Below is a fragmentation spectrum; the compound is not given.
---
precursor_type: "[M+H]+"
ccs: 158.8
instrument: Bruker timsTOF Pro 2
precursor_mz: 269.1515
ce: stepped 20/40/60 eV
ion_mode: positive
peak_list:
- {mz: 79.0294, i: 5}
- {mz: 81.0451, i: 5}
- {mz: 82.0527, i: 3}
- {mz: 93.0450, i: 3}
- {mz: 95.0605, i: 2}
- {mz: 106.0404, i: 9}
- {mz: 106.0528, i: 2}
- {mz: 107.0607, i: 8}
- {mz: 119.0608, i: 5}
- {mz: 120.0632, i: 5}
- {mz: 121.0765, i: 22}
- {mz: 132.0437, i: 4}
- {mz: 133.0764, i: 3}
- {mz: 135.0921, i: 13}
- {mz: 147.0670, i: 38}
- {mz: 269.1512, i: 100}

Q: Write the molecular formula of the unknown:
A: C14H16N6
Q: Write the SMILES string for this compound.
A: CN(CC1CCc2nccn2C1)c1nccnc1C#N
